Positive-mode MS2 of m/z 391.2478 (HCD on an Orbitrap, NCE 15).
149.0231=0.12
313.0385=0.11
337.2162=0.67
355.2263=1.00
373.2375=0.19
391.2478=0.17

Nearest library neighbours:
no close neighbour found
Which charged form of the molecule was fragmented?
[M+H]+
Which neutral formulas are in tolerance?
C23H34O5 (-0.3 ppm), C17H27FN10 (+0.3 ppm), C17H35N4O4P (+2.4 ppm), C24H30N4O (-3.7 ppm); 18 CHNOPSFCl formulas within 5 ppm
What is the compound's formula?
C23H34O5
Annotated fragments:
373.2375 C23H33O4+, 355.2263 C23H31O3+, 337.2162 C23H29O2+
